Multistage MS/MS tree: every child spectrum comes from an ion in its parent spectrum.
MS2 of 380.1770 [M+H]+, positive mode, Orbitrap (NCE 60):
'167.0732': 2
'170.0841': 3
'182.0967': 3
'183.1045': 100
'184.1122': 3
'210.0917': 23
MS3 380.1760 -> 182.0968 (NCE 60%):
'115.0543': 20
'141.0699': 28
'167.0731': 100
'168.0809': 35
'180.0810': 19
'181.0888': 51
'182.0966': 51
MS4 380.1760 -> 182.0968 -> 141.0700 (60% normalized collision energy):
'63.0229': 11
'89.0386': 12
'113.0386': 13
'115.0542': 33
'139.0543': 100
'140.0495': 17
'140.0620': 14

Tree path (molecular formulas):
C25H22N3O+ -(C12H10N2O)-> C13H12N+ -(C2H3N)-> C11H9+
Identify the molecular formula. C25H21N3O
Tentative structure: Cc1cc(-c2ccc(CC(=O)Nc3ccc(-c4cccnc4)cc3)cc2)ccn1
Identity: Wnt-C59
